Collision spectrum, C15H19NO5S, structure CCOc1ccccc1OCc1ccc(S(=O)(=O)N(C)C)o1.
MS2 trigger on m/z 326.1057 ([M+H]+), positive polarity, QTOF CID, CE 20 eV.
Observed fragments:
30-100%: 124.0763, 189.0554, 217.0867, 326.1058
5-30%: 151.0761, 161.0603, 171.0452, 187.0393, 188.0387, 205.0505, 233.0816, 281.0477
